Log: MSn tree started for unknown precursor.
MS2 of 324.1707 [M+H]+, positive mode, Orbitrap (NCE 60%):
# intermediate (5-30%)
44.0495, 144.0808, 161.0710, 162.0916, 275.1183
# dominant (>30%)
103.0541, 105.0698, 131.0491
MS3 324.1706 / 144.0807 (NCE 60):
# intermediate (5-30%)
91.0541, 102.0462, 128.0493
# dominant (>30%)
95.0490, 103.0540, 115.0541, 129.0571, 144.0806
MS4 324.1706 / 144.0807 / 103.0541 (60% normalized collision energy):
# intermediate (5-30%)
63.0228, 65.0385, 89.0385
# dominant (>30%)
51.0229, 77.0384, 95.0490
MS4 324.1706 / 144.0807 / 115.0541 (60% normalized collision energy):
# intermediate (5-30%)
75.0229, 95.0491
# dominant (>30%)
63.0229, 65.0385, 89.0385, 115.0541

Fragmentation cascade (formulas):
C19H22N3O2+, minus C9H12N2O2 gives C10H10N+, minus C2H3N gives C8H7+
C19H22N3O2+, minus C9H12N2O2 gives C10H10N+, minus CH3N gives C9H7+
1. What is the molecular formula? C19H21N3O2
2. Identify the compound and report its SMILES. CNCCc1ccccc1C(=O)Nc1ccc2c(c1)CCC(=O)N2
